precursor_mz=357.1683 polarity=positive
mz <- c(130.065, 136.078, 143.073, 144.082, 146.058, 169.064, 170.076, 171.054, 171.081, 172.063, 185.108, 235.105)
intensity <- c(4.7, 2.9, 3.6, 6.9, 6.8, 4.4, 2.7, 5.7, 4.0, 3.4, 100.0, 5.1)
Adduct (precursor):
[M+Na]+
What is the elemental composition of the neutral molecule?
C20H22N4O
Peak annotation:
185.108 C12H13N2+; 171.054 C8H8N2NaO+
Identified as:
2-({[4-(3,5-dimethyl-1H-pyrazol-1-yl)phenyl]methyl}amino)-N-methylbenzamide
2D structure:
CNC(=O)c1ccccc1NCc1ccc(-n2nc(C)cc2C)cc1
Instrument:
Bruker timsTOF Pro 2
CE:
40 eV
CCS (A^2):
182.2
